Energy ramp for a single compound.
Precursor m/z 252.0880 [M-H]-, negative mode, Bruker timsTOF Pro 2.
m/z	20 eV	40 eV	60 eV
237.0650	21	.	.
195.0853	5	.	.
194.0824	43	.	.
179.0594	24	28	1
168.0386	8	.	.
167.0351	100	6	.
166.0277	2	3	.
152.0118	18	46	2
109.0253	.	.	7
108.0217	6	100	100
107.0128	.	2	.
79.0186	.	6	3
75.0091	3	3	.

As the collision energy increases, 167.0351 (C8H7O4-) gives way to 108.0217 (C6H4O2-) as the dominant ion.
Main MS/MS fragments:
237.0650 C11H11NO5-, 194.0824 C10H12NO3-, 179.0594 C9H9NO3-, 167.0351 C8H7O4-, 152.0118 C7H4O4-, 108.0217 C6H4O2-
What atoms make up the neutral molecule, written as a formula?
C12H15NO5
Please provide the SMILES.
c1c(OC)ccc(O)c1C(=O)OCC(=O)NCC
